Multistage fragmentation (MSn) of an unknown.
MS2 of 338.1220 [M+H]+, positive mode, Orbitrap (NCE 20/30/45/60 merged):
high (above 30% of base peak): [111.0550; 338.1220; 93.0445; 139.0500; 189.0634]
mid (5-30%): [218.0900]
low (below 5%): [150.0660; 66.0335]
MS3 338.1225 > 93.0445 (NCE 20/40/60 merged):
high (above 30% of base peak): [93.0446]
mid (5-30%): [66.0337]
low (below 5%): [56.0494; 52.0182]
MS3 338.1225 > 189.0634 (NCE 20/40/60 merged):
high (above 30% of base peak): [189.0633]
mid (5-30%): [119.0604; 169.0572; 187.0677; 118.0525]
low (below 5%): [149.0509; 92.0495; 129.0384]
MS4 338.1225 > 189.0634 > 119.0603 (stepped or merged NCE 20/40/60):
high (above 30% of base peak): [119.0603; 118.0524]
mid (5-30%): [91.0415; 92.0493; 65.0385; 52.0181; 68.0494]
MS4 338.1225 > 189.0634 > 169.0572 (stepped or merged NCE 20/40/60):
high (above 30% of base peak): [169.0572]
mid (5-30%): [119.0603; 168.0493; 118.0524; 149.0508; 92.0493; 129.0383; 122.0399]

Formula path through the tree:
C15H15F3N5O+ -(C10H10F3N3O)-> C5H5N2+
C15H15F3N5O+ -(C7H7N3O)-> C8H8F3N2+ -(CHF3)-> C7H7N2+
C15H15F3N5O+ -(C7H7N3O)-> C8H8F3N2+ -(FH)-> C8H7F2N2+
Suggest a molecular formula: C15H14F3N5O
Enter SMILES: Nc1cccnc1C(=O)N1CCC(c2nccc(C(F)(F)F)n2)C1
